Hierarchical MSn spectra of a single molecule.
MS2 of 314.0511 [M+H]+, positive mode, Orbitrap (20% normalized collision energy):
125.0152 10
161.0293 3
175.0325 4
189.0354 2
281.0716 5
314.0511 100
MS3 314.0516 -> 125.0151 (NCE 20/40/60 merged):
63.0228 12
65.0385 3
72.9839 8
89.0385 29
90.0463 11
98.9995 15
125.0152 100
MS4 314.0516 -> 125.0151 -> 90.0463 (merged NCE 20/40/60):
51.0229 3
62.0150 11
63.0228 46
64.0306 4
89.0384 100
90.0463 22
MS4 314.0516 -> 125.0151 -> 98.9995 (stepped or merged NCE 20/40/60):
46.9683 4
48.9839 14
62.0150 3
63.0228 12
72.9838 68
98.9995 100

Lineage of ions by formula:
C16H13ClN3S+ -(C9H7N3S)-> C7H6Cl+ -(Cl)-> C7H6+
C16H13ClN3S+ -(C9H7N3S)-> C7H6Cl+ -(C2H2)-> C5H4Cl+
Neutral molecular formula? C16H12ClN3S
Proposed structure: Clc1ccc(CSc2ccc(-c3ccccn3)nn2)cc1
